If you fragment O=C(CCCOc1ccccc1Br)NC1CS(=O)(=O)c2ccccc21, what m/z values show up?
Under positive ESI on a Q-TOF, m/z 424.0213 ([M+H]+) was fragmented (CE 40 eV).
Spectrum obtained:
- +++ (above 30% of base peak): 86.0600	167.0170
- ++ (5-30%): 69.0338	103.0542	111.0266	144.0570	252.0702
CCS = 189.6
